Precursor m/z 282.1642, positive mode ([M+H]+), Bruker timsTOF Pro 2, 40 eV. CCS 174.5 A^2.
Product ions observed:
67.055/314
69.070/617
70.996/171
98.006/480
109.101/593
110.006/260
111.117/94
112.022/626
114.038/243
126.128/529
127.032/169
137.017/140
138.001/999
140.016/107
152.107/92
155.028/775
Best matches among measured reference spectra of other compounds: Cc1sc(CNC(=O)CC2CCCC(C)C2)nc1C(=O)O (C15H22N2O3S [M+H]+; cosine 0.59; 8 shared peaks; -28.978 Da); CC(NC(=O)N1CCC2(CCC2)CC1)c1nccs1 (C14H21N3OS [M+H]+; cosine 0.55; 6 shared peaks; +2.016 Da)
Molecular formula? C14H23N3OS
What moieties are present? amide, primary amine, thiazole
What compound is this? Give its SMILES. CCC1CCC(NC(=O)Cc2csc(CN)n2)CC1
